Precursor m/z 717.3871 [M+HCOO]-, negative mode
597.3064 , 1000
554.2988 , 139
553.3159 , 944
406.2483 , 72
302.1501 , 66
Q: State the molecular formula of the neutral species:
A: C39H52N4O6
Q: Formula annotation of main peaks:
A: 597.3064 C35H41N4O5-; 406.2483 C25H32N3O2-; 302.1501 C16H20N3O3-
Q: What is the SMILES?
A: CC(C)CC(NC(=O)C(Cc1ccccc1)CC(O)C(Cc1ccccc1)NC(=O)OC(C)(C)C)C(=O)NC(Cc1ccccc1)C(N)=O
Q: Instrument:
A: Orbitrap ID-X
Q: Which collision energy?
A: 20% (normalized)
